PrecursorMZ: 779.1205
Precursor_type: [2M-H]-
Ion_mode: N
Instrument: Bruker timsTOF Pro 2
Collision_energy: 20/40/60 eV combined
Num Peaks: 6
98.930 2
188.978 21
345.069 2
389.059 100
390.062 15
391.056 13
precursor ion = C30H37Cl2N4O12S2-
formula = C15H19ClN2O6S
smiles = CC(=O)NCC1CN(S(=O)(=O)c2cc(C(=O)O)cc(C)c2Cl)CCO1
